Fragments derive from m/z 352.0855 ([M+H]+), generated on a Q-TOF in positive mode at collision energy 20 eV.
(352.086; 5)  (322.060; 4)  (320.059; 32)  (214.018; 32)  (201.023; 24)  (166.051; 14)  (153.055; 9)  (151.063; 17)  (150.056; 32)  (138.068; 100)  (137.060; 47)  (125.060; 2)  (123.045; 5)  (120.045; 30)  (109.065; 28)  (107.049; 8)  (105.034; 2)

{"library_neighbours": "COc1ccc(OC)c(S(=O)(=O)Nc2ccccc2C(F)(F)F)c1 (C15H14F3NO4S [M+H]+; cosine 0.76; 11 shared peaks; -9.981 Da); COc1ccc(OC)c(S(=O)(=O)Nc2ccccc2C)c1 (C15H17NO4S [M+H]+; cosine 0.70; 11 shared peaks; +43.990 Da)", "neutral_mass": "351.0777", "formula": "C16H17NO6S", "neutral_losses": "CH4O (methanol) to 320.059", "smiles": "COC(=O)c1cccc(NS(=O)(=O)c2cc(OC)ccc2OC)c1"}
